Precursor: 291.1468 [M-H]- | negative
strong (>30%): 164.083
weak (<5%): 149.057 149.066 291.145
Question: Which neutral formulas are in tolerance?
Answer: C14H20N4O3 (+1.8 ppm), C13H25ClN2O3 (-4.4 ppm), C12H17FN8 (-6.7 ppm); 14 CHNOPSFCl formulas within 10 ppm
Question: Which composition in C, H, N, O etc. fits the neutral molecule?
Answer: C14H20N4O3
Question: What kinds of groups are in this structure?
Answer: amide; urea; pyridine
Question: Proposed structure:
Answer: CN(C)C(=O)c1cc(NC(=O)NC2(C)CCOC2)ccn1
Question: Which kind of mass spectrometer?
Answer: Bruker timsTOF Pro 2
Question: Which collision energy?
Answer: 20 eV
Question: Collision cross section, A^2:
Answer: 177.9
